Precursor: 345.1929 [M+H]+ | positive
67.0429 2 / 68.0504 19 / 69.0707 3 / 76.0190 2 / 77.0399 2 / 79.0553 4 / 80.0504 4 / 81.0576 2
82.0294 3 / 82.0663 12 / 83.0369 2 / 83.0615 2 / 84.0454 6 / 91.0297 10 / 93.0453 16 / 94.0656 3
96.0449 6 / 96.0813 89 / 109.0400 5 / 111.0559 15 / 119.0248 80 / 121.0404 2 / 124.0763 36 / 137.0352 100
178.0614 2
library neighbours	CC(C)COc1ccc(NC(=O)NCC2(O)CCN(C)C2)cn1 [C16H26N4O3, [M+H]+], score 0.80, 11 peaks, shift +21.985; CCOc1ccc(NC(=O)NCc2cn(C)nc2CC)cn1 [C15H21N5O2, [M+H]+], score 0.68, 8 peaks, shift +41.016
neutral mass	344.1848
candidate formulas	C18H24N4O3 (+2.3 ppm), C13H25ClN8O (+4.8 ppm), C11H21FN10O2 (+6.8 ppm), C16H23F3N4O (+9.4 ppm); 41 CHNOPSFCl formulas within 10 ppm
formula	C18H24N4O3
smiles	C1(=O)CC(NC(=O)Nc2ccc(OC3CCCC3)nc2)CN1C1CC1
instrument	Bruker timsTOF Pro 2
collision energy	60 eV
ccs	193.0
